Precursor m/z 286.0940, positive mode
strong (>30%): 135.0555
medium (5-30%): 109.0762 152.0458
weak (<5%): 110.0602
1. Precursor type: [M+H]+
2. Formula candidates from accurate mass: C13H11N5O3 (+1.9 ppm), C10H12FN5O4 (-2.1 ppm), C10H15ClF3N3O (+4.0 ppm), C9H15F3N3O2P (+4.6 ppm); 15 CHNOPSFCl formulas within 5 ppm
3. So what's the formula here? C13H11N5O3
4. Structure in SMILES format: c1ccoc1-c1nnc(NC(=O)NCc2ccccn2)o1
5. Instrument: Orbitrap ID-X
6. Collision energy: NCE 15%
